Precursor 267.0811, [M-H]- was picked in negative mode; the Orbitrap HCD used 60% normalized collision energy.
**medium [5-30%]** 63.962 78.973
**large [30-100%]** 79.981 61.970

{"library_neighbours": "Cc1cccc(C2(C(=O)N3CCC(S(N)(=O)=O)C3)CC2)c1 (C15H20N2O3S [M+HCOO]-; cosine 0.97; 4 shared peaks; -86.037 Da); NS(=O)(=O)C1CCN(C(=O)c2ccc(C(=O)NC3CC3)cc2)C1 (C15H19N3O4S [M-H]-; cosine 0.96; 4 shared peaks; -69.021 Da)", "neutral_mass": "268.0882", "candidate_formulas": "C10H10F2N6O (-0.1 ppm), C12H16N2O3S (+0.8 ppm), C20H12O (-1.6 ppm), C11H18ClFO4 (+2.3 ppm), C7H17ClN6OS (+4.0 ppm); 14 CHNOPSFCl formulas within 5 ppm", "formula": "C12H16N2O3S", "fragments": "79.981 H2NO2S-, 78.973 HNO2S-, 63.962 O2S-, 61.970 NOS-", "smiles": "Cc1ccc(S(N)(=O)=O)c(C(=O)NCC2CC2)c1"}
